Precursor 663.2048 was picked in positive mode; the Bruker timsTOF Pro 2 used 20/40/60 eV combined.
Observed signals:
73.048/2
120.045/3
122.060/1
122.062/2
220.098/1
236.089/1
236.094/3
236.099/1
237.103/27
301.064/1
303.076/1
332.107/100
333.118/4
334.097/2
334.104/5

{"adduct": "[2M+H]+", "formula": "C16H17N3O3S", "groups": "amide, sulfonamide, benzene ring, pyridine", "smiles": "CNS(=O)(=O)c1ccc2c(c1)N(C(=O)c1ccc(C)nc1)CC2"}
